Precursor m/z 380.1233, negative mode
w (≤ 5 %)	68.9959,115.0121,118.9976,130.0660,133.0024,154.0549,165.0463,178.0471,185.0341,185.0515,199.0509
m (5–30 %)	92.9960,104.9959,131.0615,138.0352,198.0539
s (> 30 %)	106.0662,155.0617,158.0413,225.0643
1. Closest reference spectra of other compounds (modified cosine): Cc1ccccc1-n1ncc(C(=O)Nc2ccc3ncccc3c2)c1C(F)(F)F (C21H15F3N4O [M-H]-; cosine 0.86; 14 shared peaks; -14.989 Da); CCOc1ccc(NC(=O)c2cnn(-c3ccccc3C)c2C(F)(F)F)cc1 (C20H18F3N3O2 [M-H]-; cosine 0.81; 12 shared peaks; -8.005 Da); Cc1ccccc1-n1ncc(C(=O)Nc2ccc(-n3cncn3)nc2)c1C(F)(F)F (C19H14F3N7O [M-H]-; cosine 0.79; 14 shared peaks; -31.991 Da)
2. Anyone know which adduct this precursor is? [M-H]-
3. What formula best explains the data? C18H18F3N3O3
4. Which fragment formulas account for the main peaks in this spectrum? 225.0643 C11H8F3N2-; 155.0617 C10H7N2-; 138.0352 C10H4N-
5. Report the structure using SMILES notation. Cc1ccccc1-n1ncc(C(=O)N2CCC(C)(C(=O)O)C2)c1C(F)(F)F
6. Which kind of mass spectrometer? Bruker timsTOF Pro 2
7. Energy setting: 60 eV
8. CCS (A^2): 199.7
